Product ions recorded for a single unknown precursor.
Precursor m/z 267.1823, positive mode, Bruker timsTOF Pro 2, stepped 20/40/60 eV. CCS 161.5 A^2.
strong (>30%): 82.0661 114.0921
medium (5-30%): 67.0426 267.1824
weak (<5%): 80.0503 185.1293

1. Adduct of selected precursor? [M+H]+
2. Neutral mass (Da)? 266.1743
3. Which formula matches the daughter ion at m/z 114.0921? C6H12NO+
4. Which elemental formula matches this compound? C13H22N4O2
5. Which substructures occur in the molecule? amide, methoxy, tertiary amine, pyrrolidine, pyrazole
6. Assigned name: (2S,4S)-4-methoxy-1-methyl-N-[2-(4-methyl-1H-pyrazol-1-yl)ethyl]pyrrolidine-2-carboxamide
7. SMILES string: COC1CC(C(=O)NCCn2cc(C)cn2)N(C)C1
